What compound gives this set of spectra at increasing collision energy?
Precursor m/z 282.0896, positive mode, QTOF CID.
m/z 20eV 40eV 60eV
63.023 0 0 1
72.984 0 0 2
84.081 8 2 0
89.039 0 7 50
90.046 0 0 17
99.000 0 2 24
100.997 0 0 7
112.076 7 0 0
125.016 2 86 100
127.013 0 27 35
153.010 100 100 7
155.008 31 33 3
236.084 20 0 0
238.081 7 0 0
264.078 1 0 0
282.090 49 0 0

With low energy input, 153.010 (C8H6ClO+) is the prominent product ion; with high energy input, 125.016 (C7H6Cl+) is.
Adduct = [M+H]+
Formula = C14H16ClNO3
Smiles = N1(C(=O)c2cc(C)cc(Cl)c2)CCC(C)(C(=O)O)C1
